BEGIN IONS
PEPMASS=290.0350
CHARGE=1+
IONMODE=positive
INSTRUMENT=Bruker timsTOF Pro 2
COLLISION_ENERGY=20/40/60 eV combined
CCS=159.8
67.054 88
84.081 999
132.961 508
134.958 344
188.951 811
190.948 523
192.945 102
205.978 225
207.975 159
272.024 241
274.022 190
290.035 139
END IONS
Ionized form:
[M+H]+
Looking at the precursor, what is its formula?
C12H14Cl2NO3+
Which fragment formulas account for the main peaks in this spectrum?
272.024 C12H12Cl2NO2+, 205.978 C7H6Cl2NO2+, 188.951 C7H3Cl2O2+, 132.961 C5H3Cl2+, 84.081 C5H10N+, 67.054 C5H7+
Write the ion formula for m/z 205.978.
C7H6Cl2NO2+
Which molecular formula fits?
C12H13Cl2NO3
Predicted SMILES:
O=C(NC1CCCC1O)c1cc(Cl)cc(Cl)c1O
